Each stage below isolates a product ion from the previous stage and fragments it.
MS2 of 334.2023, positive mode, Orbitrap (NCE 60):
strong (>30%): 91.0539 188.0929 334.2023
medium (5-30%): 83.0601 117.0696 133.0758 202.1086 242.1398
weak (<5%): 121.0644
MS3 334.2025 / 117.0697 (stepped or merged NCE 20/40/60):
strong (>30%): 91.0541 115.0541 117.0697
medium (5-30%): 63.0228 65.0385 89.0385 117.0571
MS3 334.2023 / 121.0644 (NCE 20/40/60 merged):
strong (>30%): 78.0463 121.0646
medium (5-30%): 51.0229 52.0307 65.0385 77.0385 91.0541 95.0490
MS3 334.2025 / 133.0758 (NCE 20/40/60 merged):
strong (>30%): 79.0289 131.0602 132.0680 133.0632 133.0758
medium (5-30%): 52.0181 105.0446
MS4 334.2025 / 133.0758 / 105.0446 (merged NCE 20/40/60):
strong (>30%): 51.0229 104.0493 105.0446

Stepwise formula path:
C20H24N5+, minus C11H15N5 gives C9H9+
C20H24N5+, minus C14H17N2 gives C6H7N3+
C20H24N5+, minus C12H15N3 gives C8H9N2+, minus C2H4 gives C6H5N2+
1. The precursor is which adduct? [M+H]+
2. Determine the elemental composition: C20H23N5
3. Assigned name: 4-(4-benzylpiperidin-1-yl)-6-(4-methyl-1H-pyrazol-1-yl)pyrimidine
4. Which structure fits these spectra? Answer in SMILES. c1ccccc1CC1CCN(c2cc(-n3cc(C)cn3)ncn2)CC1
